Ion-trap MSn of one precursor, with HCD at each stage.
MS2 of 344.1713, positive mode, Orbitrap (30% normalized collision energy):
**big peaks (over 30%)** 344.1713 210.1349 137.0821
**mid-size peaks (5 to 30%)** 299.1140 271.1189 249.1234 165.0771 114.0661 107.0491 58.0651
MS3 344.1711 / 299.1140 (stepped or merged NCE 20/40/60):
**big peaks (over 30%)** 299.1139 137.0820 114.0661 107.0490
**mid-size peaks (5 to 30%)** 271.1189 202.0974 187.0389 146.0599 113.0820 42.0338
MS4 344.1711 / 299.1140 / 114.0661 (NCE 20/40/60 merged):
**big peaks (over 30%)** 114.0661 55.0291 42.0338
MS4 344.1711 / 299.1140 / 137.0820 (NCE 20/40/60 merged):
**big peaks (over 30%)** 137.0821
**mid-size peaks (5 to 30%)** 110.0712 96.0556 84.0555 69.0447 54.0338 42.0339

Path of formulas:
C17H22N5O3+, minus C2H7N gives C15H15N4O3+, minus C9H6O3 gives C6H9N4+
ADDUCT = [M+H]+
FORMULA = C17H21N5O3
SMILES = Cc1nnc2n1CC(C(=O)N(C)C)N(C(=O)Cc1cccc(O)c1)C2
